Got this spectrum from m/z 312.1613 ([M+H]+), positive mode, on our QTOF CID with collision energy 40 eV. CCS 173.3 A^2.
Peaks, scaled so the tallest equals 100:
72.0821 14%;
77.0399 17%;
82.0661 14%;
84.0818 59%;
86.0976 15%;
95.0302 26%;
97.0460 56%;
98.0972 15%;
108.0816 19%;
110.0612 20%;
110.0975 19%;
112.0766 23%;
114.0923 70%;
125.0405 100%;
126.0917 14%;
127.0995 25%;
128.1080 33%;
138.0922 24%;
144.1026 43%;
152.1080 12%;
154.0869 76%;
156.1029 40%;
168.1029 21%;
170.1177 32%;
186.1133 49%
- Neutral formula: C16H22FNO4
- Structure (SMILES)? C(OC)C1CN(C(=O)COc2ccccc2F)CC(C)(C)O1
